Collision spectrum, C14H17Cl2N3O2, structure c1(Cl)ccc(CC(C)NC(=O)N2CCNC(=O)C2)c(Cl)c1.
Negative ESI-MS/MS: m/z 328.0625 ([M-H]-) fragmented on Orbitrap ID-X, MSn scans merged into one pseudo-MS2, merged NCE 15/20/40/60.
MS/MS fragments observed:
+++ (above 30% of base peak): 41.998 [CNO-], 99.056 [C4H7N2O-], 158.977 [C7H5Cl2-], 168.077 [C7H10N3O2-]
++ (5-30%): 70.030 [C3H4NO-], 97.041 [C4H5N2O-], 328.062 [C14H16Cl2N3O2-]
+ (below 5%): 43.019 [C2H3O-]
